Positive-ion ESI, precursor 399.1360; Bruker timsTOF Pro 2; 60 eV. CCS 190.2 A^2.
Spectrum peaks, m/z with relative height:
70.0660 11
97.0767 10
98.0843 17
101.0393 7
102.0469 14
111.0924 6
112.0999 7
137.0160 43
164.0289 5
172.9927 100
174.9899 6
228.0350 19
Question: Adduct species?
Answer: [M+H]+
Question: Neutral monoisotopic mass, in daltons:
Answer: 398.1276
Question: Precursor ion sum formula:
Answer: C18H25Cl2N4O2+
Question: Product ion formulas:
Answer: 228.0350 C11H12Cl2N+, 172.9927 C8H7Cl2+, 137.0160 C8H6Cl+, 102.0469 C8H6+, 101.0393 C8H5+, 98.0843 C5H10N2+, 97.0767 C5H9N2+, 70.0660 C4H8N+
Question: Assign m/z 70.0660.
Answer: C4H8N+
Question: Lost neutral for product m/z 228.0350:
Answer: C7H13N3O2
Question: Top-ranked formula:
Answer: C18H24Cl2N4O2
Question: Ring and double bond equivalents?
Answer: 8
Question: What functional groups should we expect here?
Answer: methoxy; tertiary amine; benzene ring; piperazine; aryl chloride
Question: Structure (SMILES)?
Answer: COC(C)c1noc(CN2CCN(CCc3ccc(Cl)c(Cl)c3)CC2)n1
